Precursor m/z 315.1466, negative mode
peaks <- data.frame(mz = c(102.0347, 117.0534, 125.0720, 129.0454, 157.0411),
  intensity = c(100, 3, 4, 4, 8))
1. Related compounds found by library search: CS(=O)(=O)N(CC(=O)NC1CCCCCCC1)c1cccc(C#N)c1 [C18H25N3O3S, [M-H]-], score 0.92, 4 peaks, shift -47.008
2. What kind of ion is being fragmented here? [M-H]-
3. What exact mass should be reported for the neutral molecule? 316.1535
4. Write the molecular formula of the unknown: C16H20N4O3
5. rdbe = 9
6. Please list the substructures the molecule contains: methoxy; nitrile; urea; carbamate; benzene ring; piperidine
7. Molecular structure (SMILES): COC(=O)N1CCCC(NC(=O)NCc2ccc(C#N)cc2)C1
8. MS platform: Bruker timsTOF Pro 2
9. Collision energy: 40 eV
10. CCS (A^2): 181.5
